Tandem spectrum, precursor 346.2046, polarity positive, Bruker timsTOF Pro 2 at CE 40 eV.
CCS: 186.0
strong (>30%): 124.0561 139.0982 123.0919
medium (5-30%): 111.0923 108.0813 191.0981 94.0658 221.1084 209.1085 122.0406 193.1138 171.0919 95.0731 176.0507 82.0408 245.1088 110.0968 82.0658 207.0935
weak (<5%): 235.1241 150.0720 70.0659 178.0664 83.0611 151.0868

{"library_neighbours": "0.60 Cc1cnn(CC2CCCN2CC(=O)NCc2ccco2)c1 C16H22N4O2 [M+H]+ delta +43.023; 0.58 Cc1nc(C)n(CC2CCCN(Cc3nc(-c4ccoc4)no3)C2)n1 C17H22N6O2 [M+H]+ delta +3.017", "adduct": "[M+H]+", "neutral_mass": "345.1965", "formula": "C18H24FN5O", "fragments": "191.0981 C11H12FN2+; 139.0982 C6H11N4+; 124.0561 C7H7FN+; 123.0919 C7H11N2+; 111.0923 C6H11N2+", "groups": "lactam, tertiary amine, benzene ring, aryl fluoride", "smiles": "CN(Cc1cn(C(C)(C)C)nn1)C1CCN(c2ccccc2F)C1=O"}
